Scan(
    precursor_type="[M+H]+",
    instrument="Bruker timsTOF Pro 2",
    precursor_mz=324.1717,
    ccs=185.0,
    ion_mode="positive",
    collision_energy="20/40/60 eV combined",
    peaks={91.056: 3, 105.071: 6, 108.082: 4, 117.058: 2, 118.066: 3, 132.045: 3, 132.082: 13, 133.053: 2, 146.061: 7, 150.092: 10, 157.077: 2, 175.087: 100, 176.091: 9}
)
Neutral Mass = 323.1634
Candidate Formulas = C18H26ClNO2 (-2.4 ppm), C19H21N3O2 (+3.2 ppm), C13H23F2N3O4 (-3.8 ppm); 27 CHNOPSFCl formulas within 10 ppm
Formula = C19H21N3O2
Groups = amide, lactam, aniline nitrogen, benzene ring
Smiles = c12ccc(NC(C)CC(=O)Nc3ccccc3C)cc1C(=O)NC2
Name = N-(2-methylphenyl)-3-[(3-oxo-2,3-dihydro-1H-isoindol-5-yl)amino]butanamide
